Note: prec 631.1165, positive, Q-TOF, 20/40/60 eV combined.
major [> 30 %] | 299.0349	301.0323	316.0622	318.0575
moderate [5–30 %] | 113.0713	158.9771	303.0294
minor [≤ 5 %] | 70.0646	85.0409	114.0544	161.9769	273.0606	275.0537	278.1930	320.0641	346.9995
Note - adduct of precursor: [2M+H]+. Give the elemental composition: C13H15Cl2N3O2. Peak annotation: 299.0349 C13H13Cl2N2O2+, 158.9771 C7H5Cl2+, 113.0713 C5H9N2O+, 85.0409 C3H5N2O+. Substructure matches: amide; urea; benzene ring; pyrrolidine; aryl chloride. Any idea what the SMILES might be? NC(=O)N1CCC(NC(=O)Cc2cccc(Cl)c2Cl)C1. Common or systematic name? 3-[2-(2,3-dichlorophenyl)acetamido]pyrrolidine-1-carboxamide.
